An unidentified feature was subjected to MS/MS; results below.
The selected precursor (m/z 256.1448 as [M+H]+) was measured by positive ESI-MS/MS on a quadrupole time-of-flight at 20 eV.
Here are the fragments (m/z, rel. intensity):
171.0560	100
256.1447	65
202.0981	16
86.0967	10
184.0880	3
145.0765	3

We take [M+H]+, so the intact neutral weighs 256.1448 - 1.0073 = 255.1375 Da.
Searched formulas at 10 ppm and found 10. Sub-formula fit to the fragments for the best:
C7H19ClFN7 +0.3 ppm, 96%
C15H17N3O +1.4 ppm, 100%
C7H21N5O3S +4.0 ppm, 98%
Note: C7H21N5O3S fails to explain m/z 145.0765, but C15H17N3O accounts for it as C9H9N2+.
Preferred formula C15H17N3O -- +1.4 ppm, RDBE 9, strongest fragment support.
Breaking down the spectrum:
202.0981 C11H12N3O+, loss of C4H6
184.0880 C11H10N3+, loss of C4H8O
171.0560 C10H7N2O+, loss of C5H11N
86.0967 C5H12N+, loss of C10H6N2O
Explained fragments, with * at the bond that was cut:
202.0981 *N(C)C(=O)c1c[nH]nc1-c1ccccc1
171.0560 *C(=O)c1c[nH]nc1-c1ccccc1
86.0967 *N(C)CC1CC1
Output: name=N-(cyclopropylmethyl)-N-methyl-3-phenyl-1H-pyrazole-4-carboxamide; formula=C15H17N3O; smiles=CN(CC1CC1)C(=O)c1c[nH]nc1-c1ccccc1
